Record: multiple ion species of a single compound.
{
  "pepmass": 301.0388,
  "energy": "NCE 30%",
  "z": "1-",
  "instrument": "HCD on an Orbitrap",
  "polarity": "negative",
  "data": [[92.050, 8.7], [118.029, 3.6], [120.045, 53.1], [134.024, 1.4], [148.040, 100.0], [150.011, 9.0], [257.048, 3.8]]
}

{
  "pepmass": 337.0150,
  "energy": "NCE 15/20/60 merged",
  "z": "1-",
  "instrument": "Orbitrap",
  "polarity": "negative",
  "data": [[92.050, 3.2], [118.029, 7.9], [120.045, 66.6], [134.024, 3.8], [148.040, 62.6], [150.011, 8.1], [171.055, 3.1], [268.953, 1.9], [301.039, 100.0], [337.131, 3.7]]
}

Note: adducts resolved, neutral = 302.0461 from 301.0388 as [M-H]-, 302.0456 from 337.0150 as [M+Cl]-.
What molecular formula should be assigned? C15H11ClN2O3. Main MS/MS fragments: from the [M+Cl]- precursor, 301.039 C15H10ClN2O3-, 148.040 C8H6NO2-, 134.024 C7H4NO2-, 92.050 C6H6N-. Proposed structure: O=C(Cn1c(=O)oc2ccccc21)Nc1ccc(Cl)cc1. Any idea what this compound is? N-(4-Chloro-phenyl)-2-(2-oxo-benzooxazol-3-yl)-acetamide.
